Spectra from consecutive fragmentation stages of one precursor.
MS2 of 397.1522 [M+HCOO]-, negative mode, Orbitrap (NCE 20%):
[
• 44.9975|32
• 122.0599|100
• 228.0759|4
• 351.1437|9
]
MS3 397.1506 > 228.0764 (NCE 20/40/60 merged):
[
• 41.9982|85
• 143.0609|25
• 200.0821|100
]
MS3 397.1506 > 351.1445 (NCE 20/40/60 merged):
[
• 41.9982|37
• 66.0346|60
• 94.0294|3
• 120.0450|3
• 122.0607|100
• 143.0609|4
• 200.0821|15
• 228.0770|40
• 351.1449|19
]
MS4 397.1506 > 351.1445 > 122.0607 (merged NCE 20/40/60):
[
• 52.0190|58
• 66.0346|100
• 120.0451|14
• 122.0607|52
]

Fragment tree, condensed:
C20H21N4O5- -(C8H11NO3)-> C12H10N3O2-
C20H21N4O5- -(CH2O2)-> C19H19N4O3- -(C12H11N3O2)-> C7H8NO-
- Molecular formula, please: C19H20N4O3
- Inferred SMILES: O=C(NCC(O)c1ccc(-n2cccn2)cc1)c1noc2c1CCCC2
